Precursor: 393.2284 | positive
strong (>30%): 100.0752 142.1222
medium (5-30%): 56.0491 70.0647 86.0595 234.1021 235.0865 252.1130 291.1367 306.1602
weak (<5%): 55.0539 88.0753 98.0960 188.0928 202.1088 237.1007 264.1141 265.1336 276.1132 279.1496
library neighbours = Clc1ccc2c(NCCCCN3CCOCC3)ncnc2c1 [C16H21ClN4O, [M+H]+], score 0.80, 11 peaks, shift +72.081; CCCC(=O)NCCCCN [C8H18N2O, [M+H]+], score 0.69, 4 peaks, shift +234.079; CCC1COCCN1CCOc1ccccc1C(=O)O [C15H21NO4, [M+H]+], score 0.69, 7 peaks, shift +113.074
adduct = [M+H]+
candidate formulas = C23H28N4O2 (-0.3 ppm), C14H30FN8O2P (-0.5 ppm), C20H37FO2S2 (-2.0 ppm); 29 CHNOPSFCl formulas within 5 ppm
formula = C23H28N4O2
fragments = 306.1602 C19H20N3O+, 252.1130 C15H14N3O+, 235.0865 C15H11N2O+, 142.1222 C8H16NO+, 100.0752 C5H10NO+
diagnostic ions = 100.0752 = methylene-morpholinium
groups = methoxy; tertiary amine; benzene ring; morpholine; pyrimidine
name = 2-(4-METHOXYPHENYL)-N-[1-(MORPHOLIN-4-YL)BUTAN-2-YL]QUINAZOLIN-4-AMINE
smiles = CCC(CN1CCOCC1)Nc1nc(-c2ccc(OC)cc2)nc2ccccc12
instrument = Orbitrap ID-X
collision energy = NCE 60%
